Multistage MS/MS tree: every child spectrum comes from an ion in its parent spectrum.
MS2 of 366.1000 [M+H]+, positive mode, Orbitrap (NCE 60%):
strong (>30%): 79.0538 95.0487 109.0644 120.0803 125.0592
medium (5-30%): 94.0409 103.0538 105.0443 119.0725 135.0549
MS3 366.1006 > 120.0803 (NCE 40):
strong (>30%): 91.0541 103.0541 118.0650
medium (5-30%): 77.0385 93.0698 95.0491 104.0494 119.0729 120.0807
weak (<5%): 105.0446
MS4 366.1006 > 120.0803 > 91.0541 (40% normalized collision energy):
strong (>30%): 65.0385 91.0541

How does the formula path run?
C17H20NO6S+ -(C9H10O6S)-> C8H10N+ -(CH3N)-> C7H7+
- What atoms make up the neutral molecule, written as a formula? C17H19NO6S
- Any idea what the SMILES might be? COc1ccc(OC)c(S(=O)(=O)NC(Cc2ccccc2)C(=O)O)c1
